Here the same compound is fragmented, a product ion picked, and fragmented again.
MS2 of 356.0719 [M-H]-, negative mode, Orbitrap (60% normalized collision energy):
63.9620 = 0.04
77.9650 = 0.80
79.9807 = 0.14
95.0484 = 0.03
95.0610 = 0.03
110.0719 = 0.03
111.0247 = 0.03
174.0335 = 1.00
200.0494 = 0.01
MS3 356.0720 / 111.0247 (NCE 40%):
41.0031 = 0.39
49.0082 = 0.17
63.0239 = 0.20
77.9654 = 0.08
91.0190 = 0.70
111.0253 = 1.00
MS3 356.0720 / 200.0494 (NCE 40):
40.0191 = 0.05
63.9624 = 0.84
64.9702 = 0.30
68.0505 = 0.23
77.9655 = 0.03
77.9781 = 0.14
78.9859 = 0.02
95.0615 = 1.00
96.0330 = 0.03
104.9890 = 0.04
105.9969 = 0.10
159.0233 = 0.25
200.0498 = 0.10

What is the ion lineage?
C14H15FN3O5S-, minus C8H11N3O4S gives C6H4FO-
C14H15FN3O5S-, minus C7H5FO3 gives C7H10N3O2S-
FORMULA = C14H16FN3O5S
SMILES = Cc1cnn(C)c1S(=O)(=O)NCC(Oc1ccc(F)cc1)C(=O)O
